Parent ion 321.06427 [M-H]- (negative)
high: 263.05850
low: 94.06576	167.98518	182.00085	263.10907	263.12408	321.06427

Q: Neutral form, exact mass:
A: 322.0720
Q: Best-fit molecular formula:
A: C15H15ClN2O4
Q: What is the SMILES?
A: Cc1cc(C(=O)Nc2ccc(OCC(=O)O)c(Cl)c2)c(C)[nH]1
Q: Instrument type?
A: Orbitrap ID-X
Q: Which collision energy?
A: 20% (normalized)
